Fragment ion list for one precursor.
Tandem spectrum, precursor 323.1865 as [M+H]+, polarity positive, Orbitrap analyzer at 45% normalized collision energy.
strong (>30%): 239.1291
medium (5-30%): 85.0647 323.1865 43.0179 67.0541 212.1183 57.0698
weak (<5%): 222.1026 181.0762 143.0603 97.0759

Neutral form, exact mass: 322.1794. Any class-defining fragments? 57.0698 = butyl cation. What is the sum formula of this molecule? C19H22N4O. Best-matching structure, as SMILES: Cc1nc2c(-c3ccccc3)cnn2c(NCC2CCCO2)c1C.
